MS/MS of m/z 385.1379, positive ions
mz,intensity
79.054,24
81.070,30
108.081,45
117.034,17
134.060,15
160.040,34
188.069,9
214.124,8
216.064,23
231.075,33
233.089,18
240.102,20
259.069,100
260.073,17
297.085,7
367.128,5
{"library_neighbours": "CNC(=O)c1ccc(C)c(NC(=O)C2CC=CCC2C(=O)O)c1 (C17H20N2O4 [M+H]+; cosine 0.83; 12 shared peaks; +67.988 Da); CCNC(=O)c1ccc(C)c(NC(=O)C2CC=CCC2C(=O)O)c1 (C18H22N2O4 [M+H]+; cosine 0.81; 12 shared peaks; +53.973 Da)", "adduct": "[M+H]+", "formula": "C18H19F3N2O4", "precursor_ion": "C18H20F3N2O4+", "fragments": "259.069 C11H10F3N2O2+, 231.075 C10H10F3N2O+, 160.040 C9H6NO2+, 108.081 C7H10N+, 81.070 C6H9+", "smiles": "C1(C(=O)O)CC=CCC1C(=O)Nc1cc(C(=O)NCC(F)(F)F)ccc1C", "instrument": "Bruker timsTOF Pro 2", "collision_energy": "40 eV", "ccs": "192.5"}
